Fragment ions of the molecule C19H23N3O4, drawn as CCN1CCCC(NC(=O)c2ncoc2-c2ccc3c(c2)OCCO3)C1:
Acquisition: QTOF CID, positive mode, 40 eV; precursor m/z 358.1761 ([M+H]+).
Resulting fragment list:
strong (>30%): 112.113
medium (5-30%): 84.081 230.046 202.051 174.056
weak (<5%): 313.120
